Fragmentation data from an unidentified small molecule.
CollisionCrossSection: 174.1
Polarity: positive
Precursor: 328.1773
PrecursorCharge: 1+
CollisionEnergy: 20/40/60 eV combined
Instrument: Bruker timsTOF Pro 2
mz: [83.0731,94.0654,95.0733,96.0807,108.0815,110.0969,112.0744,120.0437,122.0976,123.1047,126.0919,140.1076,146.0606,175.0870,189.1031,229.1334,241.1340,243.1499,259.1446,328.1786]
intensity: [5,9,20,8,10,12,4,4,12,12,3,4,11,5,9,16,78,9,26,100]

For [M+H]+ the neutral molecule weighs 328.1773 - 1.0073 = 327.1700.
30 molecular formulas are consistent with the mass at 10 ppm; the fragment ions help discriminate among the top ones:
C17H21N5O2 +1.5 ppm, 100%
C12H22ClN9 +4.1 ppm, 91%
C12H21F4N5O +5.5 ppm, 88%
C12H19F2N9 -9.6 ppm, 83%
Formula C17H21N5O2 matches the most product ion signal (+1.5 ppm, 10 rings plus double bonds).
Product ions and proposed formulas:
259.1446 C15H19N2O2+, loss of C2H3N3
241.1340 C15H17N2O+, loss of C2H5N3O
229.1334 C14H17N2O+, loss of C3H5N3O
110.0969 C7H12N+, loss of C10H10N4O2
95.0733 C6H9N+, loss of C11H13N4O2
The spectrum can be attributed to 2-(2-{3-hydroxy-3-[(1H-1,2,3-triazol-1-yl)methyl]piperidin-1-yl}ethoxy)benzonitrile, C17H21N5O2, N#Cc1ccccc1OCCN1CCCC(O)(Cn2ccnn2)C1.
